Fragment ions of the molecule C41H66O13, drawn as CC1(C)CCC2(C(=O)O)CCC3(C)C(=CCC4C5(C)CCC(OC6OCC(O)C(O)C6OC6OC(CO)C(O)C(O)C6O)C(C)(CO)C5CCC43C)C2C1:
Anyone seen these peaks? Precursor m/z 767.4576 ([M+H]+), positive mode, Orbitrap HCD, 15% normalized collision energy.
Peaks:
(133.0494,95),(145.0494,86),(207.1746,133),(295.1027,110),(397.3101,88),(409.3477,181),(437.3421,905),(455.3526,999)
